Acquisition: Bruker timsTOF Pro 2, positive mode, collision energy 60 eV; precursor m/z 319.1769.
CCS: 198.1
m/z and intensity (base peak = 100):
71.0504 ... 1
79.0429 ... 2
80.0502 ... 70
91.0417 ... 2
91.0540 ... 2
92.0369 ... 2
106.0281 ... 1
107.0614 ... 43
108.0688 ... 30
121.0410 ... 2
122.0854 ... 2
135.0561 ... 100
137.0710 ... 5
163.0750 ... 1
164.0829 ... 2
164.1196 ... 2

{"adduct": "[M+H]+", "formula": "C16H22N4O3", "groups": "amide, aniline nitrogen, pyridine, piperazine", "smiles": "N1(C(=O)C2CCCO2)CCN(C(=O)c2ccc(NC)nc2)CC1"}
